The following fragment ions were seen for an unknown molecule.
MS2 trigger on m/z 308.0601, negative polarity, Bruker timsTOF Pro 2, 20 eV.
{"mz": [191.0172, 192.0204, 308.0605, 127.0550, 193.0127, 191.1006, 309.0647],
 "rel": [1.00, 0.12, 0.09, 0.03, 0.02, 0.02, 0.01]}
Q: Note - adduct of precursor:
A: [M-H]-
Q: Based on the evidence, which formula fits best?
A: C14H15NO5S
Q: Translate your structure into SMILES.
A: O=S(=O)(NC(C(=O)O)C(C)O)c1ccc2ccccc2c1
Q: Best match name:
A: 3-hydroxy-2-(naphthalene-2-sulfonamido)butanoic acid
